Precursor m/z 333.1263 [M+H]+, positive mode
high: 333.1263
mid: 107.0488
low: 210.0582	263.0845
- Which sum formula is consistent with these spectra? C17H20N2O3S
- Determine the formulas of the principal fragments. 263.0845 C13H15N2O2S+, 210.0582 C10H12NO2S+, 107.0488 C7H7O+
- Structure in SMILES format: Cc1nc(C2CCCOC2)sc1C(=O)NCc1cccc(O)c1
- Which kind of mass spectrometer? Orbitrap ID-X
- Energy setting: 20% (normalized)
